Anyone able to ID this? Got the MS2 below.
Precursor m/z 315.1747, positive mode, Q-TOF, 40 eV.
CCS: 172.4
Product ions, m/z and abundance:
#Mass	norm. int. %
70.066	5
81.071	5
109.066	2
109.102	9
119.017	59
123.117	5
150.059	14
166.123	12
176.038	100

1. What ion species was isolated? [M+H]+
2. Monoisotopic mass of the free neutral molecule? 314.1664
3. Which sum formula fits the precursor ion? C15H27N2O3S+
4. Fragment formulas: 176.038 C6H10NO3S+, 166.123 C10H16NO+, 150.059 C5H12NO2S+, 123.117 C9H15+, 119.017 C4H7O2S+, 109.102 C8H13+, 81.071 C6H9+, 70.066 C4H8N+
5. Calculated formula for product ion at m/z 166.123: C10H16NO+
6. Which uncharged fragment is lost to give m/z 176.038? C9H17N
7. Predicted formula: C15H26N2O3S
8. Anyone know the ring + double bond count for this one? 4
9. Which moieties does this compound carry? urea
10. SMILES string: CN(C(=O)NCC(C)(C)C1=CCCC1)C1CCS(=O)(=O)C1
11. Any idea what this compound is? 1-[2-(cyclopent-1-en-1-yl)-2-methylpropyl]-3-(1,1-dioxo-1lambda6-thiolan-3-yl)-3-methylurea
